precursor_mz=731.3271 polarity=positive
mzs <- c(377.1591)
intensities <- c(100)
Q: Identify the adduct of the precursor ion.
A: [2M+Na]+
Q: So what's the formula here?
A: C19H22N4O3
Q: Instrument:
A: Bruker timsTOF Pro 2
Q: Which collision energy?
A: 40 eV
Q: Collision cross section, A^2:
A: 259.1
